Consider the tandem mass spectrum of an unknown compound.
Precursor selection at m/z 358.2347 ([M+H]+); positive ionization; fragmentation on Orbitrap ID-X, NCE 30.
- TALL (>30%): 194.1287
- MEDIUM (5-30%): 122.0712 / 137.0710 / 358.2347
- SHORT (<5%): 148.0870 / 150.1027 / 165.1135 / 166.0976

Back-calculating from [M+H]+, 358.2347 - 1.0073 yields a neutral mass of 357.2274 Da.
Entry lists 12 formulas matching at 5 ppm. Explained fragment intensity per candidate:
C18H27N7O -0.8 ppm, 100%
C17H31N3O5 +2.9 ppm, 97%
C15H28FN7O2 -4.0 ppm, 100%
Rather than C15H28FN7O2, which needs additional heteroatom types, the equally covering C18H27N7O is selected (-0.8 ppm, RDBE 9).
So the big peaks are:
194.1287 C10H16N3O+, loss of C8H12N4
137.0710 C7H9N2O+, loss of C11H19N5
122.0712 C6H8N3+, loss of C12H20N4O
ID: CCn1nc(C)cc1C(=O)NCCCN1CCN(c2ncccn2)CC1  FORMULA: C18H27N7O
